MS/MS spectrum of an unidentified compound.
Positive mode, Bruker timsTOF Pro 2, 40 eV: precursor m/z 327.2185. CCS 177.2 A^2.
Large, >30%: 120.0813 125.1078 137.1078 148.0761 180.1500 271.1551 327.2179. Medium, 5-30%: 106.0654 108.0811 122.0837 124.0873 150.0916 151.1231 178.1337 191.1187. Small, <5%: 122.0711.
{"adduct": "[M+H]+", "formula": "C19H26N4O", "smiles": "Cc1cncc(CCC(=O)N2CCn3nc(C(C)(C)C)cc3C2)c1"}
